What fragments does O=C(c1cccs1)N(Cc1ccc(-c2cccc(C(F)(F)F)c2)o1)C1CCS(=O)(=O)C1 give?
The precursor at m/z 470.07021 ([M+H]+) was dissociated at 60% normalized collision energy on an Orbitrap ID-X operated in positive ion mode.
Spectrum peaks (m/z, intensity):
Short, below 5%: 110.98979 [C5H3OS+], 173.02106, 197.05716 [C11H8F3+]
Medium, 5-30%: 128.06206 [C10H8+], 177.05109 [C11H7F2+]
Tall, above 30% of base peak: 225.05220 [C12H8F3O+]
